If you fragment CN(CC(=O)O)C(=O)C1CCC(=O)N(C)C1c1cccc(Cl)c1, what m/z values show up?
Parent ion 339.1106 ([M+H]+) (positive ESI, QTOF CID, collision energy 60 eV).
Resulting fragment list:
(113.040,5%) [C9H5+]
(115.056,24%) [C9H7+]
(116.063,50%) [C9H8+]
(125.016,46%) [C7H6Cl+]
(127.054,34%) [C10H7+]
(128.062,61%) [C10H8+]
(130.078,12%) [C10H10+]
(142.041,6%)
(149.016,100%) [C9H6Cl+]
(151.031,33%) [C9H8Cl+]
(151.036,10%)
(154.042,73%) [C8H9ClN+]
(163.032,17%) [C10H8Cl+]
(177.011,86%) [C10H6ClO+]
(191.027,5%) [C11H8ClO+]
(192.030,7%) [C9H6NO4+]
